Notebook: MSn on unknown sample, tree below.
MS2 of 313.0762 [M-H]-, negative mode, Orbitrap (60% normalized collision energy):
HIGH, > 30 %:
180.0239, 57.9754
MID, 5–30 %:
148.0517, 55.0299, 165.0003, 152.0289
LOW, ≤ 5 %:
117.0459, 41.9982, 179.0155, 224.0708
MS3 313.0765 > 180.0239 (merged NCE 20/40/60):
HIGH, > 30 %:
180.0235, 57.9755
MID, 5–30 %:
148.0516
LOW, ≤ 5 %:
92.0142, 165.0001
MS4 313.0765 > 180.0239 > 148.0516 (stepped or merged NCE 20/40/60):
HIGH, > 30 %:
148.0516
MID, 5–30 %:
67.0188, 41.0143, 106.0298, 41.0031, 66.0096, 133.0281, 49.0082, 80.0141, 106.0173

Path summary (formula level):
C15H13N4O2S- -(C8H7NO)-> C7H6N3OS- -(S)-> C7H6N3O-
formula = C15H14N4O2S
smiles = c1coc(-c2nnc(SCC(=O)Nc3ccccc3)n2C)c1
